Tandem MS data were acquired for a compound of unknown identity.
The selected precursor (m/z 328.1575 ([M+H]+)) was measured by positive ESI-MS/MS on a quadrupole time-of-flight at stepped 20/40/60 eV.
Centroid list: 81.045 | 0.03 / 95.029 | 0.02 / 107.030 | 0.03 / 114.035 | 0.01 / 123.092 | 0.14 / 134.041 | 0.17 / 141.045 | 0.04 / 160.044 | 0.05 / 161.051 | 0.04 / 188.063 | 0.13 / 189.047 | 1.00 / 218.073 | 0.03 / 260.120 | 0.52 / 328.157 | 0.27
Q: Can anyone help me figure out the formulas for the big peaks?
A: 260.120 C14H15FN3O+; 189.047 C10H6FN2O+; 188.063 C10H7FN3+; 161.051 C9H6FN2+; 160.044 C9H5FN2+
Q: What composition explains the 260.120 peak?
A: C14H15FN3O+
Q: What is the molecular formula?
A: C17H18FN5O
Q: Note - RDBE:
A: 11
Q: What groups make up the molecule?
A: amide; benzene ring; pyrazole; aryl fluoride
Q: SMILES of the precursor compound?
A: CC(CNC(=O)c1ccn(-c2ccc(F)cc2)n1)Cn1cccn1
